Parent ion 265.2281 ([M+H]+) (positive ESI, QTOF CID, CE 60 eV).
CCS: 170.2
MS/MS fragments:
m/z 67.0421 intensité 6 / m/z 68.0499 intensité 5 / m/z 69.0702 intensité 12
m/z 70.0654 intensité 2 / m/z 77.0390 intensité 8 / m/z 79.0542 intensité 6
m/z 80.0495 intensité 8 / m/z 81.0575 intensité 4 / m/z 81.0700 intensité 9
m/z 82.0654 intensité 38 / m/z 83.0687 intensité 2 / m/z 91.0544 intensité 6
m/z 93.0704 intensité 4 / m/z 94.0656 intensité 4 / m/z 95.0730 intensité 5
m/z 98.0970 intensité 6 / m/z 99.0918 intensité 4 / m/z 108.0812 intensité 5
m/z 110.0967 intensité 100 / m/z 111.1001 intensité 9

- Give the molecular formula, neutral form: C16H28N2O
- Best-matching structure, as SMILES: O=C(CC1CCCCCC1)N1CCC2(CCCN2)C1
